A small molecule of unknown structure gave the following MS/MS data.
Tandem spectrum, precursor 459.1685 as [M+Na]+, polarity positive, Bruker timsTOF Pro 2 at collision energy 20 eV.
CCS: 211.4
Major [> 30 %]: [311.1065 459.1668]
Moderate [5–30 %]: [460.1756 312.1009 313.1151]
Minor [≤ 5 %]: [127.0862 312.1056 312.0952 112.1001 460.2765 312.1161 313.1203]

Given [M+Na]+, one obtains M = 459.1685 - 22.9892 = 436.1793 Da.
Accurate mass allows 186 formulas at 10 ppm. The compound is C20H28N4O5S (+2.8 ppm, 9 rings plus double bonds).
Proposed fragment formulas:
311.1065 C14H19N2O4S+, loss of C6H9N2NaO
127.0862 C6H11N2O+, loss of C14H17N2NaO4S
The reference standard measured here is 1-[(5-tert-butyl-1,2,4-oxadiazol-3-yl)methyl]-4-(2,3-dihydro-1,4-benzodioxine-6-sulfonyl)-1,4-diazepane, C20H28N4O5S, CC(C)(C)c1nc(CN2CCCN(S(=O)(=O)c3ccc4c(c3)OCCO4)CC2)no1.
